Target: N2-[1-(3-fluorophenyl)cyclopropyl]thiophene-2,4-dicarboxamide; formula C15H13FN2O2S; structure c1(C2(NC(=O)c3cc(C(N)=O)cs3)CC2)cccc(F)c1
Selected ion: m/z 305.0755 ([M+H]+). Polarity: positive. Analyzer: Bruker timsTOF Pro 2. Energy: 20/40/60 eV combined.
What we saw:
strong (>30%): 153.996
medium (5-30%): 110.990 135.986
weak (<5%): 82.995 95.013 107.990 120.009 126.001 155.992 242.080
CCS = 171.1
